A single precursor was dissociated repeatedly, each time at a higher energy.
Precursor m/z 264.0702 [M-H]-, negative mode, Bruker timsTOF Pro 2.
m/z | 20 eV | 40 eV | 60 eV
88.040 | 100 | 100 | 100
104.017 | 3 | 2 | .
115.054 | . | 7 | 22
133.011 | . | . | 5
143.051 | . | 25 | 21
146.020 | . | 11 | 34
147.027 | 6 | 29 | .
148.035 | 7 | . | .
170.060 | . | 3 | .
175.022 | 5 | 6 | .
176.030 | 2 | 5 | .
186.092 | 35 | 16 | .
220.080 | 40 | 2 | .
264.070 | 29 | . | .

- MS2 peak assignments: 220.080 C12H14NOS-, 186.092 C12H12NO-, 147.027 C9H7S-, 146.020 C9H6S-, 143.051 C10H7O-, 115.054 C9H7-, 88.040 C3H6NO2-
- Chemical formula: C13H15NO3S
- Please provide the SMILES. O=C(C1SCCc2ccccc21)N(C)CC(=O)O
